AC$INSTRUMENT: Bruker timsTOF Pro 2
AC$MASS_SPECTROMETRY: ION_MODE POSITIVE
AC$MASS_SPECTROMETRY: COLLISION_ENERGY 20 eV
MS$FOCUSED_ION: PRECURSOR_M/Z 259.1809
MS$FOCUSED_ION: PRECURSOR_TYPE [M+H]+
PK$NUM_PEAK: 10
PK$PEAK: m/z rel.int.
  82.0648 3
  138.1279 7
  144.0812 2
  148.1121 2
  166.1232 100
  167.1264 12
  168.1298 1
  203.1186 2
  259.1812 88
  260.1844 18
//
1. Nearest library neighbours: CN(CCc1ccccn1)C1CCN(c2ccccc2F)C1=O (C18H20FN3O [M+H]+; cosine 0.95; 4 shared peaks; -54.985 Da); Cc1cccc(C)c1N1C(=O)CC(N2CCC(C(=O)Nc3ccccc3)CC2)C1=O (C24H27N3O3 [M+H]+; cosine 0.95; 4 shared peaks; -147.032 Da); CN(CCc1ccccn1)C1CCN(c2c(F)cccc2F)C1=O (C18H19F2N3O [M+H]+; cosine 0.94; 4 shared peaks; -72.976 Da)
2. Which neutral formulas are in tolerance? C16H22N2O (+1.6 ppm), C13H23FN2O2 (-2.8 ppm), C6H20F2N8O (+3.1 ppm), C15H27ClO (-5.5 ppm); 7 CHNOPSFCl formulas within 10 ppm
3. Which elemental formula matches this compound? C16H22N2O
4. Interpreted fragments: 166.1232 C10H16NO+; 138.1279 C9H16N+
5. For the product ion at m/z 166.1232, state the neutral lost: C6H7N
6. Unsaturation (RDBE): 7
7. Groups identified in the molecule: amide, tertiary amine, benzene ring, piperidine
8. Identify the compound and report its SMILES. C(C(=C)C)N1CCC(C(=O)Nc2ccccc2)CC1
9. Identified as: 1-(2-methylprop-2-en-1-yl)-N-phenylpiperidine-4-carboxamide
